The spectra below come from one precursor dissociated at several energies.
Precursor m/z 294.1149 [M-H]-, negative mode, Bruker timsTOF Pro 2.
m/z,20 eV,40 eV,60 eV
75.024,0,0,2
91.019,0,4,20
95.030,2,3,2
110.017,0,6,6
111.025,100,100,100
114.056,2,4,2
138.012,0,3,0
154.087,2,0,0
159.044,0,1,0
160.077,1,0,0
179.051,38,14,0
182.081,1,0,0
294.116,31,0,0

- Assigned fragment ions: 179.051 C10H8FO2-, 111.025 C6H4FO-, 91.019 C6H3O-
- Identify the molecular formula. C15H18FNO4
- Give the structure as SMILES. CCC(Oc1ccccc1F)C(=O)N1CCCC1C(=O)O
